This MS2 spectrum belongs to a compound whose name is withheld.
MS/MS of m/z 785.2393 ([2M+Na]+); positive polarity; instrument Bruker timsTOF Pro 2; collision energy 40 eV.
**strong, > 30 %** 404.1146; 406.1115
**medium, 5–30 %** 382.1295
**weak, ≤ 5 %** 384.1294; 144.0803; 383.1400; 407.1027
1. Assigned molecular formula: C21H20ClN3O2
2. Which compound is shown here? N-[1-(4-chlorophenyl)-2-oxopyrrolidin-3-yl]-2-(6-methyl-1H-indol-3-yl)acetamide
3. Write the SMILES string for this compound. Cc1ccc2c(CC(=O)NC3CCN(c4ccc(Cl)cc4)C3=O)c[nH]c2c1
